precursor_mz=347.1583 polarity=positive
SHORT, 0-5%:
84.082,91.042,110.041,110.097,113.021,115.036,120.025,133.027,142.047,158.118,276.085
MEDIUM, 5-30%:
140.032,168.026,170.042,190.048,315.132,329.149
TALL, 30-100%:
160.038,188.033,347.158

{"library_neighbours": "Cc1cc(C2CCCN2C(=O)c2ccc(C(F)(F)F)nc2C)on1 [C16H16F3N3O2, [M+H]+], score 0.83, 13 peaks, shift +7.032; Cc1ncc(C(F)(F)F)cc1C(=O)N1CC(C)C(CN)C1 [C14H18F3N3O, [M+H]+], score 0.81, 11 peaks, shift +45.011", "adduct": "[M+H]+", "neutral_mass": "346.1504", "candidate_formulas": "C16H21F3N2O3 (+1.7 ppm), C11H22ClF3N6O (+4.2 ppm), C14H18F4N6 (-5.4 ppm), C14H29F2O3PS (-9.5 ppm); 65 CHNOPSFCl formulas within 10 ppm", "formula": "C16H21F3N2O3", "fragments": "329.149 C16H20F3N2O2+; 315.132 C15H18F3N2O2+; 190.048 C8H7F3NO+; 188.033 C8H5F3NO+; 160.038 C7H5F3N+", "name": "6-(methoxymethyl)-2,2-dimethyl-4-[2-methyl-6-(trifluoromethyl)pyridine-3-carbonyl]morpholine", "smiles": "O1C(COC)CN(C(=O)c2ccc(C(F)(F)F)nc2C)CC1(C)C", "instrument": "Bruker timsTOF Pro 2", "collision_energy": "stepped 20/40/60 eV", "ccs": "178.9"}
